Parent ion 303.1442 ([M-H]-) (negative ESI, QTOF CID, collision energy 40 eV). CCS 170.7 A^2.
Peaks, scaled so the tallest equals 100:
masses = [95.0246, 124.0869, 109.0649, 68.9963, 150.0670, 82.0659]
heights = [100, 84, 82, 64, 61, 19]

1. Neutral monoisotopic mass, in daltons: 304.1511
2. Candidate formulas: C15H23ClF2N2 (-1.0 ppm), C13H19F3N4O (+1.3 ppm), C10H20F4N4O2 (-2.5 ppm), C11H24N6S2 (+3.6 ppm), C7H22ClFN8O2 (-7.7 ppm); 23 CHNOPSFCl formulas within 10 ppm
3. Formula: C13H19F3N4O
4. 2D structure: c1(CC)nn(C)cc1NC(=O)NC(C)(C1CC1)C(F)(F)F
